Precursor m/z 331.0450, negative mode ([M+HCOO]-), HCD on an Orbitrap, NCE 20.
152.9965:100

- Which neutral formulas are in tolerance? C10H11ClN4O4 (-0.3 ppm), C10H17Cl2FN2S (-1.9 ppm), C8H7FN6O5 (+2.1 ppm), C11H6F4N4O (-3.4 ppm), C6H12F2N6OS2 (-4.9 ppm); 26 CHNOPSFCl formulas within 5 ppm
- Formula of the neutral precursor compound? C10H11ClN4O4
- Name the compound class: Nucleosides, nucleotides, and analogues > Purine nucleosides
- Structure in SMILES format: OCC1OC(n2cnc3c(Cl)ncnc32)C(O)C1O
- Name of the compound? 6-Chloropurine riboside
